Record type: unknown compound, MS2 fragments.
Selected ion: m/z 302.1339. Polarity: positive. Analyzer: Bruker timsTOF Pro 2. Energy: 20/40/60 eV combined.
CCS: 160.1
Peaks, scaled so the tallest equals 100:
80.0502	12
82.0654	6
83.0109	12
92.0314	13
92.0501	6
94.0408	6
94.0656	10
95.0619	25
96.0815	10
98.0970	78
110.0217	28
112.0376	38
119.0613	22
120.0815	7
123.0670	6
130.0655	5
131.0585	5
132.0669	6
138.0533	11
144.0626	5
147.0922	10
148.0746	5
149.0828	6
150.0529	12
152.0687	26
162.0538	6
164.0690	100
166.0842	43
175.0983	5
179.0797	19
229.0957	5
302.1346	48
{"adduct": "[M+H]+", "formula": "C11H14F3N7", "name": "N-{[1-(2,2,2-trifluoroethyl)pyrrolidin-3-yl]methyl}-[1,2,3,4]tetrazolo[1,5-b]pyridazin-6-amine", "smiles": "FC(F)(F)CN1CCC(CNc2ccc3nnnn3n2)C1"}
